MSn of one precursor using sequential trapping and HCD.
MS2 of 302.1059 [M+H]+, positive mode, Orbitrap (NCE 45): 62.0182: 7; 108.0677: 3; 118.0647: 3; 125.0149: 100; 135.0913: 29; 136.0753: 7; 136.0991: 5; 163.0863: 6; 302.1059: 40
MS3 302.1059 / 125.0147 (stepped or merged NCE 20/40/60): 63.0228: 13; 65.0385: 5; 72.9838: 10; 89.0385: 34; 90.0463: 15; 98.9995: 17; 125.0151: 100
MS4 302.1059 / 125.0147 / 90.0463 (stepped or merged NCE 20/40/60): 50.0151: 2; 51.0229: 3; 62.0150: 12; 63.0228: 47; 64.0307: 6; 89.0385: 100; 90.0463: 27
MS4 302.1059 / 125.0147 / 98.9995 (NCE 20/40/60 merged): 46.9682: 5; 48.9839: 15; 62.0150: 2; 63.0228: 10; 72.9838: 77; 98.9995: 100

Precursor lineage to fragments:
C16H17ClN3O+, minus C9H11N3O gives C7H6Cl+, minus Cl gives C7H6+
C16H17ClN3O+, minus C9H11N3O gives C7H6Cl+, minus C2H2 gives C5H4Cl+
1. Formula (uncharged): C16H16ClN3O
2. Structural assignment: c1(CNC(=O)c2cc3c(nn2)CCCC3)ccccc1Cl
